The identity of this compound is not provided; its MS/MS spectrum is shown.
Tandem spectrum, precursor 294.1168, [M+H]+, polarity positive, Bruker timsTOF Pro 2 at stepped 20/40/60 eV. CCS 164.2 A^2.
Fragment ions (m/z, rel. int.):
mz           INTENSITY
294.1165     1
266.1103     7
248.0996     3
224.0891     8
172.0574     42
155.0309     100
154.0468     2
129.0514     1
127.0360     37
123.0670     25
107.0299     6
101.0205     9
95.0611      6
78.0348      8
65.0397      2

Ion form [M+H]+; neutral M computed as 294.1168 - 1.0073 = 293.1095.
Of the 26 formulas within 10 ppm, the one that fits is C13H13F2N5O (+2.4 ppm, RDBE 9).
Top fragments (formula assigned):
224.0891 C12H12F2NO+, loss of CH2N4
172.0574 C8H8F2NO+, loss of C5H6N4
155.0309 C8H5F2O+, loss of C5H9N5
127.0360 C7H5F2+, loss of C6H9N5O
123.0670 C5H7N4+, loss of C8H7F2NO
Fragmentation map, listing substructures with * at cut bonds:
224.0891 *C(NC(=O)c1cc(F)c(C)cc1F)C1CC1
172.0574 *NC(=O)c1cc(F)c(C)cc1F
155.0309 *C(=O)c1cc(F)c(C)cc1F
127.0360 *c1cc(F)c(C)cc1F
Annotation: C1(C(NC(=O)c2cc(F)c(C)cc2F)c2nn[nH]n2)CC1, C13H13F2N5O
